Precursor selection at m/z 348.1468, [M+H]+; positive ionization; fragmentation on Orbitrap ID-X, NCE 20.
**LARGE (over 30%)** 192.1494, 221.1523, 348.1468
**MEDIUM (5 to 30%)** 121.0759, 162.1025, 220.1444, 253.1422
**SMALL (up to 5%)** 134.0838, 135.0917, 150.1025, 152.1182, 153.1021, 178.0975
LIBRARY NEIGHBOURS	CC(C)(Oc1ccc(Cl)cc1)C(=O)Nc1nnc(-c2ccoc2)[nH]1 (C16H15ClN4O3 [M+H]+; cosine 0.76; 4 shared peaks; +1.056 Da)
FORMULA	C18H22ClN3O2
PRECURSOR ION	C18H23ClN3O2+
GROUPS	amide, benzene ring, pyrazole, aryl chloride
SMILES	c1cc(OC(C)(C)C(=O)N2CC(Cn3cc(C)cn3)C2)ccc1Cl
